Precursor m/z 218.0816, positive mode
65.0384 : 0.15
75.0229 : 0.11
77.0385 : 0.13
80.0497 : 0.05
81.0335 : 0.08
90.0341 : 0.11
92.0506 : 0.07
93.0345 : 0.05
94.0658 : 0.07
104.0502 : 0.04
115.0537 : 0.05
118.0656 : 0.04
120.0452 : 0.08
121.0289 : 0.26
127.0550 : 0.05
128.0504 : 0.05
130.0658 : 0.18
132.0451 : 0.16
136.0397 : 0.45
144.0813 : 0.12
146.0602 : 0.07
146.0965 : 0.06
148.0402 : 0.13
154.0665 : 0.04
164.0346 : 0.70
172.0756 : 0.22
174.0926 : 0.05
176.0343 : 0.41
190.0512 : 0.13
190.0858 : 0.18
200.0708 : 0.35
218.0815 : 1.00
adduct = [M+H-CH3OH]+
formula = C13H15NO4
fragments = 200.0708 C12H10NO2+, 190.0858 C11H12NO2+, 176.0343 C9H6NO3+, 172.0756 C11H10NO+, 164.0346 C8H6NO3+, 136.0397 C7H6NO2+, 130.0658 C9H8N+, 121.0289 C7H5O2+
groups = carboxylic acid; amide; methoxy; benzene ring
smiles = COC(C(=O)Nc1cccc(C(=O)O)c1)C1CC1
instrument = Bruker timsTOF Pro 2
collision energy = stepped 20/40/60 eV
ccs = 148.0
